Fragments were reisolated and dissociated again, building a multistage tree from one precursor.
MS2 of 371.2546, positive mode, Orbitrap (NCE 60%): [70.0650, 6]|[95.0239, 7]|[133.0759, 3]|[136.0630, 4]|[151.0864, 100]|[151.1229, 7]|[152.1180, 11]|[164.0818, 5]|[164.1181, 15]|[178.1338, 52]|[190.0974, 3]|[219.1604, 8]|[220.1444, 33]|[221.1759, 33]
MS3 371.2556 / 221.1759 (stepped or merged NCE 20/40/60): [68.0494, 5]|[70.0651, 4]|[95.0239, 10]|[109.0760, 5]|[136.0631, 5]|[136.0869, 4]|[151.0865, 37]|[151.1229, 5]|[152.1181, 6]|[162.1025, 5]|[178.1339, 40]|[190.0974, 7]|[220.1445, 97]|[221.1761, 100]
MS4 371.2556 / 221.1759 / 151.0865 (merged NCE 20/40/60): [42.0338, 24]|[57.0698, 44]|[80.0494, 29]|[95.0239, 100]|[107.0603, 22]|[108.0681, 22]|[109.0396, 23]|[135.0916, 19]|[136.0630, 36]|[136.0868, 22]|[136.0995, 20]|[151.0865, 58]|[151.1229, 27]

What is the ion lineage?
C20H31N6O+, minus C8H10N2O gives C12H21N4+
Q: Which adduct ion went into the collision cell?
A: [M+H]+
Q: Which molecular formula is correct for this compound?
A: C20H30N6O
Q: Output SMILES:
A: CC(C)c1nc(C)cc(N2CCN(C(=O)c3cn[nH]c3C(C)(C)C)CC2)n1
